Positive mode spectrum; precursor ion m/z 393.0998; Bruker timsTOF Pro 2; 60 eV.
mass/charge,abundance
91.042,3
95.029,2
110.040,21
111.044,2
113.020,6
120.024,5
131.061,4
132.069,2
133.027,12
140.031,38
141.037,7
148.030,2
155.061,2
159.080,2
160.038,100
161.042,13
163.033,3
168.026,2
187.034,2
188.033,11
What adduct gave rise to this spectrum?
[M+H]+
What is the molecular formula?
C18H15F3N4OS
Ion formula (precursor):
C18H16F3N4OS+
Can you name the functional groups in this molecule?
amide, thioether, benzene ring, pyridine, pyrazole, trifluoromethyl
Give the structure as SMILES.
CSc1cnn(-c2ccccc2)c1NC(=O)c1ccc(C(F)(F)F)nc1C
